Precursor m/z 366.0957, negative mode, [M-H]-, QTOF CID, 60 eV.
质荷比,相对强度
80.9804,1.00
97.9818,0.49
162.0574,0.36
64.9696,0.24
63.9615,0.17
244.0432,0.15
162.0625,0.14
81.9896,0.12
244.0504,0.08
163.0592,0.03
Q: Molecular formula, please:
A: C16H21N3O3S2
Q: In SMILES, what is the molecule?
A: CC1CCN(S(=O)(=O)c2ccc(C(=O)NCc3ccc[nH]3)s2)CC1
